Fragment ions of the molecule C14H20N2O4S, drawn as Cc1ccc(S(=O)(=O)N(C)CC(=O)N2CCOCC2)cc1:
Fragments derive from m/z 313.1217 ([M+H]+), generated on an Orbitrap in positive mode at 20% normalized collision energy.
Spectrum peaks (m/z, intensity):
Abundant: 198.0581, 313.1215. Less abundant: 155.0160, 270.0794.
